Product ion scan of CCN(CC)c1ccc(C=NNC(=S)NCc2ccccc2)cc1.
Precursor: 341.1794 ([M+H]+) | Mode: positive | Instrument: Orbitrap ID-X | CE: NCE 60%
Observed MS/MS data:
minor: 106.065 [C7H8N+] 119.060 [C7H7N2+] 148.099 [C9H12N2+] 176.131 [C11H16N2+] 177.139 [C11H17N2+]
intermediate: 91.054 [C7H7+] 120.081 [C8H10N+] 131.060 133.076 134.096 [C9H12N+] 146.084 [C9H10N2+] 147.092 [C9H11N2+] 161.107 [C10H13N2+] 175.123 [C11H15N2+]
dominant: 149.120 [C10H15N+]
